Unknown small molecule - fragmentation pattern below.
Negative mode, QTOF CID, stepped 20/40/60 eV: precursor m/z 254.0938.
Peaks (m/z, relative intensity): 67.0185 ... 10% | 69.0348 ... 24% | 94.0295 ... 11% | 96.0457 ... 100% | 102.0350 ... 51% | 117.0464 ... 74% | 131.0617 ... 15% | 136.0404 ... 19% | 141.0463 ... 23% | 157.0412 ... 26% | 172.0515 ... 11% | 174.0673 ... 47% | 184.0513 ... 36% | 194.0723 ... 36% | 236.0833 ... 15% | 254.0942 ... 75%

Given [M-H]-, one obtains M = 254.0938 + 1.0073 = 255.1011 Da.
Mass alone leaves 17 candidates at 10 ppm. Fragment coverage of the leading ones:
C6H15ClFN7O 0.0 ppm, 86%
C14H13N3O2 +1.2 ppm, 100%
C11H14FN3O3 -3.3 ppm, 74%
C9H14ClN7 +4.5 ppm, 51%
C7H10FN9O +7.2 ppm, 96%
The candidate C14H13N3O2 wins on explained fragment intensity; error +1.2 ppm, RDBE 10.
What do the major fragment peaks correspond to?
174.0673 C9H8N3O-, loss of C5H4O
157.0412 C9H5N2O-, loss of C5H7NO
117.0464 C7H5N2-, loss of C7H7NO2
102.0350 C7H4N-, loss of C7H8N2O2
96.0457 C5H6NO-, loss of C9H6N2O
The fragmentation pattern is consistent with N#Cc1cccc(NCC(=O)NCc2ccco2)c1, formula C14H13N3O2.
